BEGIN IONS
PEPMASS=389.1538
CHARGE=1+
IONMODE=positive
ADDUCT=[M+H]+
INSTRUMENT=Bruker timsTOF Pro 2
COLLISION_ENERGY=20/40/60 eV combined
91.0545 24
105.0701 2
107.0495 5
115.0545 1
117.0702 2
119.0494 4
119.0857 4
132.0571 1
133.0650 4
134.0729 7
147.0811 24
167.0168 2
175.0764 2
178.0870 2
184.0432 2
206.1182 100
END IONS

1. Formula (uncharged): C20H24N2O4S
2. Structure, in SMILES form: CNC(=O)COc1ccccc1C(CC)NC(=O)c1cc2c(s1)CCOC2
